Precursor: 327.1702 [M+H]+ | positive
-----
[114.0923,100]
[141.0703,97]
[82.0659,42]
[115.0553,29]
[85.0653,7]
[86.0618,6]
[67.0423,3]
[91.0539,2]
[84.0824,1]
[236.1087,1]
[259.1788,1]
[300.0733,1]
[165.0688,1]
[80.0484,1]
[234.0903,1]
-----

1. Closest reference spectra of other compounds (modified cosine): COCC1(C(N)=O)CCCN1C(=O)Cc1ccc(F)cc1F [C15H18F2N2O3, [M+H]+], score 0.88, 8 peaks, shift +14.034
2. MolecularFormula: C19H22N2O3
3. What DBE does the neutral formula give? 10
4. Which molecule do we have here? 2-(methoxymethyl)-1-[2-(naphthalen-1-yl)acetyl]pyrrolidine-2-carboxamide
5. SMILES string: COCC1(C(N)=O)CCCN1C(=O)Cc1cccc2ccccc12
6. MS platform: Bruker timsTOF Pro 2
7. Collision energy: 60 eV
8. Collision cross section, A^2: 249.1
